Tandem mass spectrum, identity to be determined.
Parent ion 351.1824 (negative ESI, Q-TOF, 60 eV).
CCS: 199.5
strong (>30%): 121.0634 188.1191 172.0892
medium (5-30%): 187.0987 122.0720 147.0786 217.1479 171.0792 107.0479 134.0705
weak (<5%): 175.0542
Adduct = [M-H]-
Neutral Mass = 352.1899
Fragments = 217.1479 C12H17N4-; 188.1191 C11H14N3-; 187.0987 C10H11N4-; 172.0892 C10H10N3-; 134.0705 C7H8N3-; 122.0720 C6H8N3-
Formula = C20H24N4O2
Rdbe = 11
Smiles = O=C(c1ccc(CO)cc1)N1CC(c2nc(C3CC3)n[nH]2)C(C2CC2)C1
